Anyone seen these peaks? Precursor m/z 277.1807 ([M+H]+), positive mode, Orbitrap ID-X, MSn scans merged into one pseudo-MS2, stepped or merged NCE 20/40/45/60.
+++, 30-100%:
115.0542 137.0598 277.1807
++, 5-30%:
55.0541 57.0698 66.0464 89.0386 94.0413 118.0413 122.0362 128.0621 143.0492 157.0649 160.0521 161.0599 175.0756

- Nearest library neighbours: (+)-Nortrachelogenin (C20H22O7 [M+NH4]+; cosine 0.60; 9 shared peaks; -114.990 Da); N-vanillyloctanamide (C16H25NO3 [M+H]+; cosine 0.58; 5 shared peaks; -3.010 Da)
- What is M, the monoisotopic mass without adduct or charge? 276.1725
- Molecular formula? C17H24O3
- Class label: Phenylpropanoids and polyketides > Cinnamic acids and derivatives > Hydroxycinnamic acids and derivatives
- Inferred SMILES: CCCCCCCC(=O)C=Cc1ccc(O)c(OC)c1
